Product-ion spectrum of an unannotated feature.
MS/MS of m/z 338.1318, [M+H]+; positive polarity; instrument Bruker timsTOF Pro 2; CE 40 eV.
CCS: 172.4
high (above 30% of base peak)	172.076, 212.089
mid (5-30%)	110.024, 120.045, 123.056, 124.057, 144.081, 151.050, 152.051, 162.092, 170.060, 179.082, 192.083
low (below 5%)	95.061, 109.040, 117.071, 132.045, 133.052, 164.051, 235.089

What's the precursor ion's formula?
C16H18F2N3O3+
Which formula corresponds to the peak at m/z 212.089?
C11H12F2NO+
Neutral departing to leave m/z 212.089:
C5H6N2O2
Elemental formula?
C16H17F2N3O3
What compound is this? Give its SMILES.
Cc1cc(C(=O)NC2CCN(c3ccccc3OC(F)F)C2)no1
